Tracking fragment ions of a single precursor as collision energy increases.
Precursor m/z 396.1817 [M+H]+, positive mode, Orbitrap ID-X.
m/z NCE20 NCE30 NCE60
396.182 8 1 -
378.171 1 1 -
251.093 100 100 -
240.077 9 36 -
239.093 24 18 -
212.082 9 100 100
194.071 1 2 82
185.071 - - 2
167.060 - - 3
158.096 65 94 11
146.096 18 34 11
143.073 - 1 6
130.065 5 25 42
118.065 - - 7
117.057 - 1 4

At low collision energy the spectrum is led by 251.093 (C14H11N4O+); at high energy, 212.082 (C12H10N3O+) takes over.
Label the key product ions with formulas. 251.093 C14H11N4O+; 239.093 C13H11N4O+; 212.082 C12H10N3O+; 194.071 C12H8N3+; 158.096 C11H12N+; 146.096 C10H12N+; 130.065 C9H8N+
What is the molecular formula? C24H21N5O
Which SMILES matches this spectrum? O=C(c1cc(-c2cnc3[nH]ccc3c2)ccn1)N1CC2(CCC2)C1c1cccnc1
